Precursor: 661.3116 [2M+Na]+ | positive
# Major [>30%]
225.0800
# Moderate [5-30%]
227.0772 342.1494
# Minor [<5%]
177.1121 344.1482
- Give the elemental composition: C18H25NO2S
- Assign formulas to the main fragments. 342.1494 C18H25NNaO2S+; 225.0800 C9H16NNaO2S+
- Detected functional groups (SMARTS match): amide, benzene ring
- What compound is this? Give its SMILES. CC(C(=O)NC1CCCCC1)S(=O)CC=Cc1ccccc1
- MS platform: Bruker timsTOF Pro 2
- Energy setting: 40 eV
- Collision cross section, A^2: 267.6
